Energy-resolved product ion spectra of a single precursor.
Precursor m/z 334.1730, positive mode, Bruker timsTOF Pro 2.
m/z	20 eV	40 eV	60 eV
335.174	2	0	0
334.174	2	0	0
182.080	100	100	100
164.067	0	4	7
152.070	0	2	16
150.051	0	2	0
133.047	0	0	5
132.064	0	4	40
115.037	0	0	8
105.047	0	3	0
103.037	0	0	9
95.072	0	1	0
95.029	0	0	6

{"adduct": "[M+H]+", "fragments": "182.080 C7H11F3NO+, 132.064 C6H8F2N+", "formula": "C15H22F3N3O2", "smiles": "Cn1cc(C2OCCC2CN2CCC(O)(C(F)(F)F)CC2)cn1"}
